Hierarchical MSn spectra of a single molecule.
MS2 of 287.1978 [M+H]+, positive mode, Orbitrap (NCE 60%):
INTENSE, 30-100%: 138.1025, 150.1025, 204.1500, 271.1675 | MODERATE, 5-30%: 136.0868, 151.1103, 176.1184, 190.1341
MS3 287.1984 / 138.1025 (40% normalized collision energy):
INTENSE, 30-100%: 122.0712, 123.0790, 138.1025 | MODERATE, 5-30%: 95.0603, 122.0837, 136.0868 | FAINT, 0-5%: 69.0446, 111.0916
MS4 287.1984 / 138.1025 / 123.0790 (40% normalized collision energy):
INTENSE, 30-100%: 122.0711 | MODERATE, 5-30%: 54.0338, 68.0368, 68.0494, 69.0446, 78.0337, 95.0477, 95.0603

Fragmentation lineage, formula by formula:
C15H23N6+, minus C8H11N3 gives C7H12N3+, minus CH3 gives C6H9N3+
Formula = C15H22N6
Smiles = Cc1nc(C2CCCN(c3cc(C(C)C)ncn3)C2)n[nH]1
